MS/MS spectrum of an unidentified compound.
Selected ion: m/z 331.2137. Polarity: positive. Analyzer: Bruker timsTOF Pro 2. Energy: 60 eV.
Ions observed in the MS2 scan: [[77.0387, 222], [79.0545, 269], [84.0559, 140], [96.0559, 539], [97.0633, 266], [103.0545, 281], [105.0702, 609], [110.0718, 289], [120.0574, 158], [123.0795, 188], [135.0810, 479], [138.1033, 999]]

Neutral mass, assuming [M+H]+: 331.2137 - 1.0073 = 330.2064 Da.
Accurate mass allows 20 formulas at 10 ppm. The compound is C18H26N4O2 (+2.6 ppm, 8 rings plus double bonds).
Here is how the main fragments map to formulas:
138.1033 C7H12N3+, loss of C11H15NO2
135.0810 C9H11O+, loss of C9H16N4O
123.0795 C8H11O+, loss of C10H16N4O
105.0702 C8H9+, loss of C10H18N4O2
103.0545 C8H7+, loss of C10H20N4O2
97.0633 C6H9O+, loss of C12H18N4O
96.0559 C4H6N3+, loss of C14H21NO2
79.0545 C6H7+, loss of C12H20N4O2
77.0387 C6H5+, loss of C12H22N4O2; phenyl
Substructure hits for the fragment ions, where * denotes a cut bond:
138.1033 *C(c1nnc(C)[nH]1)C(C)C
135.0810 *C(C)c1cccc(OC)c1
105.0702 *c1cccc(C(*)C)c1
103.0545 *c1cccc(C(*)C)c1
The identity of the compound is C(C)(CC(=O)NC(c1nnc(C)[nH]1)C(C)C)c1cccc(OC)c1, formula C18H26N4O2.
